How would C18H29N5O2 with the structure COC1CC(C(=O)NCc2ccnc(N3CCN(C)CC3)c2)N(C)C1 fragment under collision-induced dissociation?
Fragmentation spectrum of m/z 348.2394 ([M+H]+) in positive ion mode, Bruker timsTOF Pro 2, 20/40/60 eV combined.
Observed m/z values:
LARGE [above 30% of base peak]: m/z 114.0920 [C6H12NO+],348.2399 [C18H30N5O2+]
MEDIUM [5-30%]: m/z 82.0659 [C5H8N+],148.0877 [C8H10N3+],291.1824 [C15H23N4O2+]
SMALL [below 5%]: m/z 112.0761 [C6H10NO+],121.0765 [C7H9N2+],134.0845 [C8H10N2+],174.1033 [C10H12N3+],178.0984 [C9H12N3O+]
